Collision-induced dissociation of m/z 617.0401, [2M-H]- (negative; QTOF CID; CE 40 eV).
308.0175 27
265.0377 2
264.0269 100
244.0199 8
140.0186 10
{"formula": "C11H13ClFNO4S", "fragments": "264.0269 C10H12ClFNO2S-; 140.0186 C3H7FNO2S-", "smiles": "Cc1c(Cl)cc(S(=O)(=O)N(C)CCF)cc1C(=O)O"}
